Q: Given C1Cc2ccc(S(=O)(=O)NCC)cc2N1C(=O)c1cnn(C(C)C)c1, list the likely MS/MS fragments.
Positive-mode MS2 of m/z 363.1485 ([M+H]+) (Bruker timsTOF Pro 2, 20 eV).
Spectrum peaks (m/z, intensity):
{363.1490, 100} "C17H23N4O3S+"|{323.1004, 5}|{321.1023, 60} "C14H17N4O3S+"|{276.0441, 9} "C12H10N3O3S+"|{254.1294, 37} "C15H16N3O+"|{237.1027, 4} "C15H13N2O+"|{212.0827, 20} "C12H10N3O+"|{198.0798, 2}|{197.0714, 12} "C12H9N2O+"|{184.0763, 11}|{137.0717, 11} "C7H9N2O+"
